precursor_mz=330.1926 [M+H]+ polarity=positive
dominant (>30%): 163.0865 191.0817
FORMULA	C17H23N5O2
RDBE	9
SMILES	Cc1cc(C)n(CCNC(=O)C(C)n2nc3c(cc2=O)CCC3)n1
INSTRUMENT	Orbitrap ID-X
COLLISION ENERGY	30% (normalized)
